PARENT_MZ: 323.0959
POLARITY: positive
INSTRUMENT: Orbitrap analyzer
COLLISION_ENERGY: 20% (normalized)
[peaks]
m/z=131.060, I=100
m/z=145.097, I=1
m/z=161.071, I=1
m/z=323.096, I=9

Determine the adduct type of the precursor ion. [M+H]+. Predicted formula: C17H14N4OS. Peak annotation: 131.060 C8H7N2+. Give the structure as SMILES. Cn1c(SCc2nc3ccccc3[nH]2)nc(=O)c2ccccc21.
